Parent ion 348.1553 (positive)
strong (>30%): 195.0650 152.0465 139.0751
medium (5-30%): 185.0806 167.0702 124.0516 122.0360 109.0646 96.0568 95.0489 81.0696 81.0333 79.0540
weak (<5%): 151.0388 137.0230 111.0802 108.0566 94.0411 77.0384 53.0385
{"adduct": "[M+H]+", "formula": "C17H21N3O5", "diagnostic_ions": "77.0384 = phenyl", "groups": "amide, methoxy, benzene ring, pyrimidine", "smiles": "COc1cc(C(=O)NCc2nc(=O)c(C)c(C)[nH]2)cc(OC)c1OC", "instrument": "Orbitrap ID-X", "collision_energy": "NCE 60"}
